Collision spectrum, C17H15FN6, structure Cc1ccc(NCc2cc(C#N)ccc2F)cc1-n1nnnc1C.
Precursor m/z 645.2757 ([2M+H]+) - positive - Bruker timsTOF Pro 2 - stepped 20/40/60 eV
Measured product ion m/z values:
- high (>30%): 323.1418 [C17H16FN6+] 161.0955 295.1361
- mid (5-30%): 146.0712 160.0886
- low (<5%): 174.1029
